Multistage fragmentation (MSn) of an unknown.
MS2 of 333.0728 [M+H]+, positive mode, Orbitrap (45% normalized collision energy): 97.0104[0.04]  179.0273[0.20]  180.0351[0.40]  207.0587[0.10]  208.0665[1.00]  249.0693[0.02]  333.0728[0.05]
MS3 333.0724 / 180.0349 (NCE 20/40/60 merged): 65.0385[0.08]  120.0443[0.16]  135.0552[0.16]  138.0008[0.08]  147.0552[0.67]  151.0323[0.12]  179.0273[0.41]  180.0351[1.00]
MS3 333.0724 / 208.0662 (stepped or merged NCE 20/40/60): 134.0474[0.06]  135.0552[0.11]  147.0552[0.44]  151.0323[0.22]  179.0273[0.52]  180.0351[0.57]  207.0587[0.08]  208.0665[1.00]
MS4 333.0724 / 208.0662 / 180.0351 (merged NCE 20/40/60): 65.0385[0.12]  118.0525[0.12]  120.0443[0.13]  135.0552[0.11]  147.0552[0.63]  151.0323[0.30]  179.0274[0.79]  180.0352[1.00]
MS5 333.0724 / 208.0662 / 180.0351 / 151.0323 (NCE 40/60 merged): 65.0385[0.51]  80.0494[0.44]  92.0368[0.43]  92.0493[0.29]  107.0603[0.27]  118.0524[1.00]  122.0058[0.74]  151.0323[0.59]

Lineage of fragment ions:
C16H17N2O2S2+, minus C8H9OS gives C8H8N2OS+
C16H17N2O2S2+, minus C6H5OS gives C10H12N2OS+, minus C2H4 gives C8H8N2OS+, minus CHO gives C7H7N2S+
Best-fit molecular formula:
C16H16N2O2S2
Connectivity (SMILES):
C(=O)(CSc1nc2cc(OCC)ccc2n1C)c1cccs1
